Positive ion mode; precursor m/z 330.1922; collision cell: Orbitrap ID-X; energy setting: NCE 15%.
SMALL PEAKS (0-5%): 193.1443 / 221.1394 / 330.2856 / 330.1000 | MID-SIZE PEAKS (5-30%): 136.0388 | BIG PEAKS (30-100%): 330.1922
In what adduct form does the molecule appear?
[M+H]+
Write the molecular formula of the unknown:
C17H23N5O2
What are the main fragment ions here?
136.0388 C7H6NO2+
Annotated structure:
CCCn1cnnc1C1CCN(C(=O)c2ccc(OC)nc2)CC1
Name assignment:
2-METHOXY-5-[4-(4-PROPYL-4H-1,2,4-TRIAZOL-3-YL)PIPERIDINE-1-CARBONYL]PYRIDINE
